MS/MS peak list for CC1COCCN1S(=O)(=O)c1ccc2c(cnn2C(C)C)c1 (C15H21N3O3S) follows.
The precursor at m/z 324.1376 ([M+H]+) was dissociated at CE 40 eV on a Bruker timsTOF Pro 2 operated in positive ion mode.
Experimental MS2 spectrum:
90.034 10
91.042 3
92.049 7
100.076 63 C5H10NO+
117.045 49 C7H5N2+
118.053 59 C7H6N2+
119.061 36 C7H7N2+
133.040 12
134.049 3
135.056 56
144.068 22 C9H8N2+
145.051 4
159.092 12 C10H11N2+
160.098 6
175.086 2
177.103 3
181.007 27 C7H5N2O2S+
183.023 21
187.101 3
282.091 100 C12H16N3O3S+
CCS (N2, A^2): 180.3
